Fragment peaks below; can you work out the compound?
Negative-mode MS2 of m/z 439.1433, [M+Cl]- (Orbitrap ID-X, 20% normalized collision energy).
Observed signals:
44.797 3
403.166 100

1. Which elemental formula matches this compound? C24H24N2O4
2. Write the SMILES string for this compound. COc1ccc(OC(C)C(=O)Nc2ccccc2C(=O)NCc2ccccc2)cc1
